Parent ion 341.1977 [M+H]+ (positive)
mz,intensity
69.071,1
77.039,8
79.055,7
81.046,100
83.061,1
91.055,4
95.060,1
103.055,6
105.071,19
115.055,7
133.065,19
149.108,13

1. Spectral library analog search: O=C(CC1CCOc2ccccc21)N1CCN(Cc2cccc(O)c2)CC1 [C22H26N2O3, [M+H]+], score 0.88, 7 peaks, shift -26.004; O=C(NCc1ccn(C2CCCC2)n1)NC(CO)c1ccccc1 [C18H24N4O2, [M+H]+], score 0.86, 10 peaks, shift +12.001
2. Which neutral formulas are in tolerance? C19H24N4O2 (+1.5 ppm), C15H29FO7 (+2.0 ppm), C14H25ClN8 (+4.0 ppm), C12H21FN10O (+6.0 ppm); 39 CHNOPSFCl formulas within 10 ppm
3. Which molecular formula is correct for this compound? C19H24N4O2
4. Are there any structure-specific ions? 91.055 = benzyl/tropylium; 77.039 = phenyl
5. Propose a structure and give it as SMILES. O=C(NCc1ccn(C2CCCC2)n1)NC1c2ccccc2CC1O
6. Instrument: Bruker timsTOF Pro 2
7. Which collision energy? 60 eV
8. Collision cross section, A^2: 185.4
